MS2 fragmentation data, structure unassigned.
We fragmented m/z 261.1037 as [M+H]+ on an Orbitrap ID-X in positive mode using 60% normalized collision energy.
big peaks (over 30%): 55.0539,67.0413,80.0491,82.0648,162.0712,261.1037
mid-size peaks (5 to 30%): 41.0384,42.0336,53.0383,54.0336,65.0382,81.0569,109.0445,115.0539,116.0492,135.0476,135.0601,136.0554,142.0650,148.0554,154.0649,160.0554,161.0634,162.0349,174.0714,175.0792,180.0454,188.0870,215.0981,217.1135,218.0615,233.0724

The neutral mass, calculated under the [M+H]+ assumption, is 261.1037 - 1.0073 = 260.0964 Da.
A 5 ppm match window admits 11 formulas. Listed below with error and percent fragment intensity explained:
C14H13FN2O2 +1.2 ppm, 100%
C7H13FN8S -1.4 ppm, 71%
C9H16F4N2S -2.3 ppm, 49%
C11H14F2N2O3 -3.2 ppm, 72%
C9H14ClFN6 +4.5 ppm, 70%
The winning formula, C14H13FN2O2, shows a +1.2 ppm deviation and RDBE 9.
Breaking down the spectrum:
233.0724 C12H10FN2O2+, loss of ethylene (C2H4)
218.0615 C12H9FNO2+, loss of C2H5N
215.0981 C13H12FN2+, loss of formic acid (or H2O + CO) (CH2O2)
160.0554 C10H7FN+, loss of C4H7NO2
109.0445 C7H6F+, loss of C7H8N2O2; fluorobenzyl
Here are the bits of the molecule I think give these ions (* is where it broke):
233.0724 *C(*)c1cn(-c2cc(C(=O)O)c(F)cc2C)cn1
215.0981 *c1cc(-n2cnc(C3CC3)c2)c(C)cc1F
109.0445 *c1cc(*)c(F)cc1C
Everything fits 5-(4-cyclopropyl-1H-imidazol-1-yl)-2-fluoro-4-methylbenzoic acid, C14H13FN2O2, SMILES Cc1cc(F)c(C(=O)O)cc1-n1cnc(C2CC2)c1.
